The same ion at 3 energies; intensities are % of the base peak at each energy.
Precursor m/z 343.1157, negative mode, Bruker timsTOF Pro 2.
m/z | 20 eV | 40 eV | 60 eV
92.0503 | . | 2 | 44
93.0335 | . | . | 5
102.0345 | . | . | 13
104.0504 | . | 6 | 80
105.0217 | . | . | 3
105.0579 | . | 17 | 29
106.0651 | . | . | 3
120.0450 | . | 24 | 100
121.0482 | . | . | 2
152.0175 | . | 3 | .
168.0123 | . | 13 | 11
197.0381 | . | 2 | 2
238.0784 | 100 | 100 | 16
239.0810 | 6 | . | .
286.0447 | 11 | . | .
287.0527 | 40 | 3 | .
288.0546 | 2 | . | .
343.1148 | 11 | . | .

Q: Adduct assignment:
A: [M-H]-
Q: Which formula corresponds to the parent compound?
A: C15H24N2O3S2
Q: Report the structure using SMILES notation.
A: O=S(=O)(Nc1cccc(CS(=O)C(C)(C)C)c1)N1CCCC1
